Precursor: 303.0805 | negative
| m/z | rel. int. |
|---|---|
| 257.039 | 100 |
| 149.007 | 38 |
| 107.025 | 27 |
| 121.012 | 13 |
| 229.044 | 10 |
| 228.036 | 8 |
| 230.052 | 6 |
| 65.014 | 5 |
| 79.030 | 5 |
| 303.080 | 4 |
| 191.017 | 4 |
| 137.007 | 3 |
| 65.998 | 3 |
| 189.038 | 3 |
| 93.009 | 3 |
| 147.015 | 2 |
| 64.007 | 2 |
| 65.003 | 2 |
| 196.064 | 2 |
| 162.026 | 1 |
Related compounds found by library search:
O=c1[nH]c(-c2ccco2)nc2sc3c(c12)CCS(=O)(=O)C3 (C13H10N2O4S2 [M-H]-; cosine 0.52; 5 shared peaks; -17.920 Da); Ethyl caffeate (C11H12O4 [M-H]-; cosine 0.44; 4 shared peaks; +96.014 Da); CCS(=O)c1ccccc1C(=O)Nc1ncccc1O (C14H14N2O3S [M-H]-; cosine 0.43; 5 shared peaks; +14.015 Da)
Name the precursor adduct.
[M-H]-
Which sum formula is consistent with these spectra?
C15H16N2O3S
Which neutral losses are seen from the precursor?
C2H6O (ethanol) to 257.039
Give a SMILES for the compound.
S(c1nc(=O)cc(C)[nH]1)C(C(=O)OCC)c1ccccc1
Annotated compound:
ETHYL 2-[(4-HYDROXY-6-METHYLPYRIMIDIN-2-YL)SULFANYL]-2-PHENYLACETATE
Instrument:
Orbitrap ID-X, MSn scans merged into one pseudo-MS2
CE:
stepped or merged NCE 15/20/40/60
